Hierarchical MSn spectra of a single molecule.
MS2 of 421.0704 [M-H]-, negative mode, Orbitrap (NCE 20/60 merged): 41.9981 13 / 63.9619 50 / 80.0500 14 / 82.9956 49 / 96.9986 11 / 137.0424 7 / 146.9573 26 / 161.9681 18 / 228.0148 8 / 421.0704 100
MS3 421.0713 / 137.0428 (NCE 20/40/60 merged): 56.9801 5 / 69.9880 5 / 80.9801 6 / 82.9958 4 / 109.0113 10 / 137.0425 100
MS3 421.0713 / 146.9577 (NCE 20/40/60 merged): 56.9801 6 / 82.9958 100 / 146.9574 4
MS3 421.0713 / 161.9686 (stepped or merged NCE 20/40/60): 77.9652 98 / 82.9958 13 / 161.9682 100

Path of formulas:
C19H21N2O3S3-, minus C11H12N2O3S2 gives C8H9S-
C19H21N2O3S3-, minus C15H18N2OS gives C4H3O2S2-
C19H21N2O3S3-, minus C15H17NOS gives C4H4NO2S2-
{"formula": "C19H22N2O3S3", "smiles": "O=C(c1cc2c(s1)CCCC2)N1CC2CC1CC2NS(=O)(=O)c1cccs1", "name": "N-[2-(4,5,6,7-TETRAHYDRO-1-BENZOTHIOPHENE-2-CARBONYL)-2-AZABICYCLO[2.2.1]HEPTAN-5-YL]THIOPHENE-2-SULFONAMIDE"}
